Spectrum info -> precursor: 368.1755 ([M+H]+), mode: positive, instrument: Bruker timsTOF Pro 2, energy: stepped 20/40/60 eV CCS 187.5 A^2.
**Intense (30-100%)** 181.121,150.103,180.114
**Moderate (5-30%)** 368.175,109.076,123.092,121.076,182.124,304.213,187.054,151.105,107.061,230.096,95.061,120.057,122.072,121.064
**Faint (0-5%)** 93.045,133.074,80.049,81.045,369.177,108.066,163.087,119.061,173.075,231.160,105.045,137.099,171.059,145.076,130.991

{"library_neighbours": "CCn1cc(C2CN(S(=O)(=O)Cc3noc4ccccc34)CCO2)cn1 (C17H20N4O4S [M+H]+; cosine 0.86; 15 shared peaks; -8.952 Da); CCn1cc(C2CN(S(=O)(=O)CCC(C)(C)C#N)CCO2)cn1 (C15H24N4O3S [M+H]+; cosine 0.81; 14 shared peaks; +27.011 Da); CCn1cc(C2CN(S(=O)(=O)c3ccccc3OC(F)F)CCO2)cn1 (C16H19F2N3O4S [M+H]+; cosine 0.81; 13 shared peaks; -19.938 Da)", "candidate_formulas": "C14H19F2N9O (+0.4 ppm), C16H25N5O3S (+1.1 ppm), C16H23ClFN7 (-1.4 ppm), C15H24F3N3O4 (-10.0 ppm); 58 CHNOPSFCl formulas within 10 ppm", "formula": "C16H25N5O3S", "precursor_ion": "C16H26N5O3S+", "fragments": "180.114 C9H14N3O+, 150.103 C8H12N3+, 109.076 C6H9N2+", "rdbe": "7", "groups": "sulfonamide, morpholine, imidazole, pyrazole", "smiles": "CCn1cc(C2CN(S(=O)(=O)c3cn(CC(C)C)cn3)CCO2)cn1"}
